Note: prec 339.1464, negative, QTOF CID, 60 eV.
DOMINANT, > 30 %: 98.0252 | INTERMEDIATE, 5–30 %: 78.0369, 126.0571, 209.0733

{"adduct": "[M-H]-", "neutral_mass": "340.1535", "candidate_formulas": "C18H20N4O3 (+0.4 ppm), C9H25N8O2PS (-6.5 ppm), C18H20F4N2 (-7.6 ppm); 50 CHNOPSFCl formulas within 10 ppm", "formula": "C18H20N4O3", "precursor_ion": "C18H19N4O3-", "fragments": "209.0733 C13H9N2O-, 126.0571 C6H8NO2-, 98.0252 C4H4NO2-", "rdbe": "11", "smiles": "CC(C(=O)N(C)Cc1cc(-c2ccccc2)[nH]n1)N1C(=O)CCC1=O"}
